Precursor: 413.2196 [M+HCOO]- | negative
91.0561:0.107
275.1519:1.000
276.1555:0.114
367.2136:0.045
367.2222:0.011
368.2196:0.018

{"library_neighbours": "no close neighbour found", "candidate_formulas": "C21H28N4O2 (+0.5 ppm), C18H37FO2S2 (-1.4 ppm), C11H29FN10OS (-4.5 ppm), C14H33FN6S2 (+5.9 ppm), C17H24N10 (+7.8 ppm); 38 CHNOPSFCl formulas within 10 ppm", "formula": "C21H28N4O2", "smiles": "CCc1[nH]ncc1C(=O)N1CC(C)C(CCNC(=O)Cc2ccccc2)C1", "instrument": "Bruker timsTOF Pro 2", "collision_energy": "40 eV", "ccs": "194.5"}
